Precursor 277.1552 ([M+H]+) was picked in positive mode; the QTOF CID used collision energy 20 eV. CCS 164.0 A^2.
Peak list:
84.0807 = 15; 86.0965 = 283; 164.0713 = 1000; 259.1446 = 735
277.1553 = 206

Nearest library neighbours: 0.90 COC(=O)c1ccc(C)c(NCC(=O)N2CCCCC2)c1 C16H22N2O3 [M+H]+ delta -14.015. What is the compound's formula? C15H20N2O3. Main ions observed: 259.1446 C15H19N2O2+; 164.0713 C9H10NO2+; 86.0965 C5H12N+. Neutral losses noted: H2O (water) to 259.1446. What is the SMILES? COc1cccc(C2(NC(=O)CCNC(C)=O)CC2)c1.
